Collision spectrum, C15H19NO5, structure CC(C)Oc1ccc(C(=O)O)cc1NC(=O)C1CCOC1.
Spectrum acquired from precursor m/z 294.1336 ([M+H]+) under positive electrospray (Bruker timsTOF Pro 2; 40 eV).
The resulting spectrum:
high (over 30%): 136.0399,108.0452
mid (5 to 30%): 216.0661,204.0662,154.0510,152.0349,80.0505
low (up to 5%): 234.0767,190.0505,166.0507,124.0401,99.0449
